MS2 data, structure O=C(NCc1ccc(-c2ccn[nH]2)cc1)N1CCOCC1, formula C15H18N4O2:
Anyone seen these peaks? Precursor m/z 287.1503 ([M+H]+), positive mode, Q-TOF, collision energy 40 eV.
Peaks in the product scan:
<5% at m/z 130.0674.
5-30% at m/z 114.0556 [C5H8NO2+]; 127.0548; 128.0626; 129.0700; 145.0768 [C9H9N2+].
>30% at m/z 157.0769 [C10H9N2+].
Ion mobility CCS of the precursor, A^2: 171.7
